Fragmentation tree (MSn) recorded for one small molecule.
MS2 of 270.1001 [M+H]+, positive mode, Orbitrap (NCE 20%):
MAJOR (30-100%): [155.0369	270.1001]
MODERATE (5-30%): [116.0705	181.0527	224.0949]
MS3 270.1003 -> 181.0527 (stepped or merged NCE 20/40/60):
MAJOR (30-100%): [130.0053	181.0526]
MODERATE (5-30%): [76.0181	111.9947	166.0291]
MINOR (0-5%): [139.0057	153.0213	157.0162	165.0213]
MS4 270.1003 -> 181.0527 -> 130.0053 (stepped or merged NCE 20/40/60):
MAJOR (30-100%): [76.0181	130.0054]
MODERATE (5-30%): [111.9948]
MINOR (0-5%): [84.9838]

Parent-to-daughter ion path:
C12H17ClN3O2+ -(C3H7NO2)-> C9H10ClN2+
Formula	C12H16ClN3O2
Smiles	CC(C(=O)O)N1CCN(c2ccc(Cl)cn2)CC1
